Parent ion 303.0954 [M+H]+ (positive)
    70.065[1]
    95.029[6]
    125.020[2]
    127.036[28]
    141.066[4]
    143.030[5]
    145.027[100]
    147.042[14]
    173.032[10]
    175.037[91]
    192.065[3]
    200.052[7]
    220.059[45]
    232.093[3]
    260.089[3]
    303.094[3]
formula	C13H13F3N2O3
smiles	O=C(COc1cccc(C(F)(F)F)c1)NC(=O)NC1CC1
name	3-cyclopropyl-1-{2-[3-(trifluoromethyl)phenoxy]acetyl}urea
instrument	Bruker timsTOF Pro 2
collision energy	20/40/60 eV combined
ccs	163.4
